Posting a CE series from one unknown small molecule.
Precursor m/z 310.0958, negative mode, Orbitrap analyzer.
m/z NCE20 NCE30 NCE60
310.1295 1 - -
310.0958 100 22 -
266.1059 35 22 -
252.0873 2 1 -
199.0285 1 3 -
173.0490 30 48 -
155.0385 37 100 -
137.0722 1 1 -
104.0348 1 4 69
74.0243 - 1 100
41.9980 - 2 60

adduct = [M-H]-
formula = C14H18ClN3O3
smiles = n1c(C(C)C)ncc(Cl)c1C(=O)N1CCC(C)(C(=O)O)C1
